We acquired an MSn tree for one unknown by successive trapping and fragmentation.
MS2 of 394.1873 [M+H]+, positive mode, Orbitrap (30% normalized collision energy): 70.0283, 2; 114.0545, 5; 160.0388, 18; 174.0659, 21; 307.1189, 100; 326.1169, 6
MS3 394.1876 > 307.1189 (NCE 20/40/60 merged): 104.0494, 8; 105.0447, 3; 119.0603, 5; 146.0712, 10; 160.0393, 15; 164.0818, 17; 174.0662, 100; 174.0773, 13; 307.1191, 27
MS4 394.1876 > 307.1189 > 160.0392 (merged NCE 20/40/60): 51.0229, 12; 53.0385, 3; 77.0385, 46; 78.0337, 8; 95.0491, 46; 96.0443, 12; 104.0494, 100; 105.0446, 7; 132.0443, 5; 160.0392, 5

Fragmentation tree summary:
C21H24N5O3+ -(C4H9NO)-> C17H15N4O2+ -(C8H9N3)-> C9H6NO2+
Formula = C21H23N5O3
Smiles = Cc1c(NC(=O)c2cnc3c(c2)c(C)nn3C)cccc1C(=O)N1CCOCC1
